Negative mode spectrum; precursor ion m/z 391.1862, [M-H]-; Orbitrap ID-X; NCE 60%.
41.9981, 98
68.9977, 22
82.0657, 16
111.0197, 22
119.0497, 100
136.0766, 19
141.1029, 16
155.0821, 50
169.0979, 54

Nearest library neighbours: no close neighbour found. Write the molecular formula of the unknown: C20H28N2O6. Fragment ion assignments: 169.0979 C8H13N2O2-, 155.0821 C7H11N2O2-, 119.0497 C8H7O-, 68.9977 C3HO2-, 41.9981 CNO-. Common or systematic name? JPM-OEt. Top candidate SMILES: CCOC(=O)C1OC1C(=O)NC(CC(C)C)C(=O)NCCc1ccc(O)cc1.
